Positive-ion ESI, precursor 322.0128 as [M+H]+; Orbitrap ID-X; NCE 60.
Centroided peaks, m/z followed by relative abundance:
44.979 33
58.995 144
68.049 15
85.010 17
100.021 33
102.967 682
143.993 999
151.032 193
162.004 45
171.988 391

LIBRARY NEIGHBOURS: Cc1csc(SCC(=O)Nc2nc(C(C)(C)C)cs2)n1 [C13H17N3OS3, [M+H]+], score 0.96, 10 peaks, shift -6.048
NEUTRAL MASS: 321.0064
FORMULA: C13H11N3OS3
SMILES: Cc1csc(SCC(=O)Nc2nc3ccccc3s2)n1
